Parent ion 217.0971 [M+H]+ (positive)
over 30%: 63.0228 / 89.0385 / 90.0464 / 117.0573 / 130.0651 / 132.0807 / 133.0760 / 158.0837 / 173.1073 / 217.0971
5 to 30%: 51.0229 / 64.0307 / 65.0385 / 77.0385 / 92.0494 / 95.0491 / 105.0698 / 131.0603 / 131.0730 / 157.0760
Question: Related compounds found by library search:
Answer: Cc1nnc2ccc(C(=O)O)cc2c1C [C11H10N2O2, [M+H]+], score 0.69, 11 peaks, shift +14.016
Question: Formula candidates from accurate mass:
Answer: C12H12N2O2 (-0.3 ppm), C9H16ClF3 (+2.6 ppm), C7H13ClN6 (+3.7 ppm), C7H15F3N2S (-4.5 ppm)
Question: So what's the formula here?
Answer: C12H12N2O2
Question: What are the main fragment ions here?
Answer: 173.1073 C11H13N2+, 158.0837 C10H10N2+, 157.0760 C10H9N2+, 77.0385 C6H5+
Question: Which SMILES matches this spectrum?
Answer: Cc1nn(-c2ccccc2)c(C)c1C(=O)O
Question: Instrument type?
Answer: Orbitrap ID-X, MSn scans merged into one pseudo-MS2
Question: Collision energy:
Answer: merged NCE 20/40/45/60
